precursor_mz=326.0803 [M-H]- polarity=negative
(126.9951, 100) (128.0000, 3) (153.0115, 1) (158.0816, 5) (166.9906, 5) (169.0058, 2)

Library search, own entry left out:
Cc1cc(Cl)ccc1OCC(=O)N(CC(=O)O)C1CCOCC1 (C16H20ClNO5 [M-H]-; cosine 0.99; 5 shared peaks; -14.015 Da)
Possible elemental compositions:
C15H18ClNO5 (+0.7 ppm), C13H14FN3O6 (+2.8 ppm), C12H19ClFNO6 (-2.8 ppm), C9H18F4NO5P (+5.2 ppm), C10H14N7O4P (+9.4 ppm); 69 CHNOPSFCl formulas within 10 ppm
Predicted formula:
C15H18ClNO5
Main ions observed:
166.9906 C8H4ClO2-, 158.0816 C7H12NO3-, 126.9951 C6H4ClO-
Proposed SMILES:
O=C(O)CN(C(=O)COc1ccc(Cl)cc1)C1CCOCC1
Which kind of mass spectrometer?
Bruker timsTOF Pro 2
Energy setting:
40 eV
Collision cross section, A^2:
255.2
